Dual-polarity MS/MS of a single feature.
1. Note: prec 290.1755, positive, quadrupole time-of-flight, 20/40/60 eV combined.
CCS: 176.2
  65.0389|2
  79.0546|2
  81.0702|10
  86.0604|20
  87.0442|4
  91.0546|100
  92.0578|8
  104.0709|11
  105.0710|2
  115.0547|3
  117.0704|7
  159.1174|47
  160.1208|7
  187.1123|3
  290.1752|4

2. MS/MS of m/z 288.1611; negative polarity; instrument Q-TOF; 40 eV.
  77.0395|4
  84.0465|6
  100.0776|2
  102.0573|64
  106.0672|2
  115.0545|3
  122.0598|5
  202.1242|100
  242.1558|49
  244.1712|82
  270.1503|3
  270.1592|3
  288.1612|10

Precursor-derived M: 289.1682 from 290.1755 as [M+H]+; 289.1684 from 288.1611 as [M-H]-.
formula	C17H23NO3
fragments	from the [M+H]+ precursor, 159.1174 C12H15+, 104.0709 C4H10NO2+, 91.0546 C7H7+, 86.0604 C4H8NO+, 81.0702 C6H9+
smiles	O=C(O)CCCNC(=O)C1CCC(c2ccccc2)CC1
